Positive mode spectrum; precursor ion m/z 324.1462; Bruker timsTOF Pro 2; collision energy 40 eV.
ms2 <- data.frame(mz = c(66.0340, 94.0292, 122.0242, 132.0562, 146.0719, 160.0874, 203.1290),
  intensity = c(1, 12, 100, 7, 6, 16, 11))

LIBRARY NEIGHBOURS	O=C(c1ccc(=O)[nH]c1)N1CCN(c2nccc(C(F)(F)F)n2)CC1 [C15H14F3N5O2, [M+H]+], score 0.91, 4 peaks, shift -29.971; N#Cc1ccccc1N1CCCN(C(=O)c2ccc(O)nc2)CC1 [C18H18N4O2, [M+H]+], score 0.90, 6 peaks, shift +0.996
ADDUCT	[M+H]+
CANDIDATE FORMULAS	C17H17N5O2 (+2.2 ppm), C12H23FN3O4P (-6.5 ppm), C10H22N5O5P (+9.5 ppm); 35 CHNOPSFCl formulas within 10 ppm
FORMULA	C17H17N5O2
SMILES	N#Cc1cccnc1N1CCCN(C(=O)c2ccc(O)nc2)CC1
